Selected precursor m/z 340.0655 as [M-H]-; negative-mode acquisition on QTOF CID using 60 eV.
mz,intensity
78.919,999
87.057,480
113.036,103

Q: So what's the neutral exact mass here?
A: 341.0739
Q: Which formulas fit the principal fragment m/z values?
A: 113.036 C4H5N2O2-; 87.057 C3H7N2O-; 78.919 Br-
Q: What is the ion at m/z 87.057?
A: C3H7N2O-
Q: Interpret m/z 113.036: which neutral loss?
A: C10H14BrN
Q: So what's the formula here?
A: C14H20BrN3O2
Q: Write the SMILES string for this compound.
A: CNC(=O)CNC(=O)NCC(C)(C)c1cccc(Br)c1
